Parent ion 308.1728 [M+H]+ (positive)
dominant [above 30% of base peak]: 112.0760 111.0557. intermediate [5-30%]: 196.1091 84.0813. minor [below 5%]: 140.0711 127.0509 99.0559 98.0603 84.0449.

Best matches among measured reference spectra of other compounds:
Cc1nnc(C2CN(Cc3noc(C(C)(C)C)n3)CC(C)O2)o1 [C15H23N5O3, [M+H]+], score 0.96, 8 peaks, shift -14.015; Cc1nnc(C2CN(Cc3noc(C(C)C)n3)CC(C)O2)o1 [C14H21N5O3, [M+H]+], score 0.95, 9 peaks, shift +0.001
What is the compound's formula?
C14H21N5O3
Loss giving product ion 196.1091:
C5H8N2O
Which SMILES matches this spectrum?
CCCc1nc(CN2CC(C)OC(c3nnc(C)o3)C2)no1
Which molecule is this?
(2R,6R)-2-methyl-6-(5-methyl-1,3,4-oxadiazol-2-yl)-4-[(5-propyl-1,2,4-oxadiazol-3-yl)methyl]morpholine
Instrument:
Bruker timsTOF Pro 2
CE:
40 eV
CCS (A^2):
169.1
